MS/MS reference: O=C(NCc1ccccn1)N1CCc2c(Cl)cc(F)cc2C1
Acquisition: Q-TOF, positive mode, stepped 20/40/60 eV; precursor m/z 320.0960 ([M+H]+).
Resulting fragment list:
strong (>30%): 135.056 [C7H7N2O+] 92.050 [C6H6N+]
medium (5-30%): 134.053 [C9H7F+] 186.049 [C9H10ClFN+] 133.045 [C9H6F+]
weak (<5%): 177.059 65.039 169.022 [C9H7ClF+]
